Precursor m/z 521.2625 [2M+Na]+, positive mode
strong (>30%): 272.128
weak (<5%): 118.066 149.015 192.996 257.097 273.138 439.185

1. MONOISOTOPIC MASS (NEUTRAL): 249.1365
2. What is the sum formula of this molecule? C14H19NO3
3. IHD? 6
4. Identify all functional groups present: amide, alcohol, methoxy, benzene ring
5. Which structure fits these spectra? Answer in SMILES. C(=O)(Cc1ccccc1OC)NC1CCC(O)C1
6. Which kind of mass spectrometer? Bruker timsTOF Pro 2
7. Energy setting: 60 eV
8. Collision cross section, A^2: 225.2
